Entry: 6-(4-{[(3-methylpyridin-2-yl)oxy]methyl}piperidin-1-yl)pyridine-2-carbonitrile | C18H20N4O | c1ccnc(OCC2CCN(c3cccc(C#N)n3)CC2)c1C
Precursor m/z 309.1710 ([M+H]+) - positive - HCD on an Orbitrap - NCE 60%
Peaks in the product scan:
200.1185:90[C12H14N3+] 172.0872:18[C10H10N3+] 171.0794:3 170.0715:3[C10H8N3+] 158.0714:11[C9H8N3+] 148.0506:4 146.0714:27[C8H8N3+] 144.0558:6[C8H6N3+] 132.0557:100[C7H6N3+] 121.0397:10 120.0557:7[C6H6N3+] 110.0601:3[C6H8NO+] 81.0698:12[C6H9+] 79.0542:6[C6H7+] 69.0698:26[C5H9+] 41.0386:5[C3H5+]
